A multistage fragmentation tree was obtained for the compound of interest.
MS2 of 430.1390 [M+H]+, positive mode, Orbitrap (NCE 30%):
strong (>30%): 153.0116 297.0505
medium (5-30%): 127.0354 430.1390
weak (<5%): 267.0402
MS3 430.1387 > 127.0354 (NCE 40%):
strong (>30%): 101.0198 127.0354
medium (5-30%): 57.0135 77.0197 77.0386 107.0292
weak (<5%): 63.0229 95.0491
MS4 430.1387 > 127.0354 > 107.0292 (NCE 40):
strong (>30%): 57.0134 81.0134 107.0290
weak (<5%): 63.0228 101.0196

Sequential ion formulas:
C22H22F2N3O2S+ -(C15H17N3O2S)-> C7H5F2+ -(FH)-> C7H4F+
formula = C22H21F2N3O2S
smiles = O=C(CSc1ncc(CO)n1Cc1c(F)cccc1F)N1CCCc2ccccc21
